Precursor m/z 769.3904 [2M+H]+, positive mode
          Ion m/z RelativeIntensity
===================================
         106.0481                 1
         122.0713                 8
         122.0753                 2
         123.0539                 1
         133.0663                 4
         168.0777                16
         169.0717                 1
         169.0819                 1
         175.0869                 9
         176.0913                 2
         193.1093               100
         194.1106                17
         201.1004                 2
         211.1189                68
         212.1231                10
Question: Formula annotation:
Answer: C19H24N6O3
Question: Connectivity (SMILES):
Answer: n1nc(C(C)Nc2cnn(CC(=O)NCCO)c2)oc1-c1ccc(C)c(C)c1
Question: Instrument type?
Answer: Bruker timsTOF Pro 2
Question: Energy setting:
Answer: 60 eV
Question: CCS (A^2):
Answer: 274.6
